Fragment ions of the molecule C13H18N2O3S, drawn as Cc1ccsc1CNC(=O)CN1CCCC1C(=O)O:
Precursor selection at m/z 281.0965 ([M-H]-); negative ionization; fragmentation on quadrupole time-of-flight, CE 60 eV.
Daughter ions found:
<mz>152.019 127.089 127.057 125.072 124.022 123.056 114.056 108.045 97.011 96.003 92.050 70.995</mz>
<relInt>2 3 2 3 4 3 4 3 100 11 3 37</relInt>
<ann>"C7H6NOS-" "C6H11N2O-" "" "C6H9N2O-" "C6H6NS-" "C6H7N2O-" "C5H8NO2-" "C6H6NO-" "C5H5S-" "C5H4S-" "C6H6N-" ""</ann>
CCS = 167.4
